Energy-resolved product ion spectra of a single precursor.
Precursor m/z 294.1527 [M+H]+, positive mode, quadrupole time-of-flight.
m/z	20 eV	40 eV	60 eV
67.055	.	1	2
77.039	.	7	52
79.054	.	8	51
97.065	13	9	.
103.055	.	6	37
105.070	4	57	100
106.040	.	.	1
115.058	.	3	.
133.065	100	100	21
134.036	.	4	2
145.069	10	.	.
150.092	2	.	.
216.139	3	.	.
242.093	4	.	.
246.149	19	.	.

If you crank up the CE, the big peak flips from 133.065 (C9H9O+) to 105.070 (C8H9+).
Fragments	246.149 C15H20NO2+; 133.065 C9H9O+; 105.070 C8H9+; 103.055 C8H7+; 97.065 C6H9O+; 79.054 C6H7+; 77.039 C6H5+
Formula	C16H23NO2S
Smiles	CSC1(CNC(=O)c2ccc(C)cc2C)CCOCC1
